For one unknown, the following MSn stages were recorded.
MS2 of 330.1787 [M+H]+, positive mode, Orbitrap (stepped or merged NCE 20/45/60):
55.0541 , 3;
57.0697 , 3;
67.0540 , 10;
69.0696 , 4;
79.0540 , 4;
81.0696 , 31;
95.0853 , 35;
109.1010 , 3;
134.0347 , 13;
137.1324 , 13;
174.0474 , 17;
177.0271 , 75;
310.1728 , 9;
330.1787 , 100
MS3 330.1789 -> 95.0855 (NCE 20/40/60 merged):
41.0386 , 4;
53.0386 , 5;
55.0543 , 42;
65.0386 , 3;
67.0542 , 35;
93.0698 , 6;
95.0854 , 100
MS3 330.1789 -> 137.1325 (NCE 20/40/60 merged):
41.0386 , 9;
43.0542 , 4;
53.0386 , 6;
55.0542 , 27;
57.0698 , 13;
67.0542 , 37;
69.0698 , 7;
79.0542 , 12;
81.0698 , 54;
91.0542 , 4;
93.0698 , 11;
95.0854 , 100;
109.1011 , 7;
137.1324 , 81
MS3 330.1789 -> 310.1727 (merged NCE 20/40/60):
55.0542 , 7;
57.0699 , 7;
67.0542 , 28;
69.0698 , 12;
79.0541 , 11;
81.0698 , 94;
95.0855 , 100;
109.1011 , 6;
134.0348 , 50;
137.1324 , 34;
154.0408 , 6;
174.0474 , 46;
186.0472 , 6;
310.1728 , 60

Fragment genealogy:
C16H23F3N3O+ -(C9H12F3N3O)-> C7H11+
C16H23F3N3O+ -(C6H6F3N3O)-> C10H17+
C16H23F3N3O+ -(FH)-> C16H22F2N3O+
{"formula": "C16H22F3N3O", "smiles": "c1(C(F)(F)F)c(C(=O)N2CC3(C)CC2CC(C)(C)C3)cnn1C"}
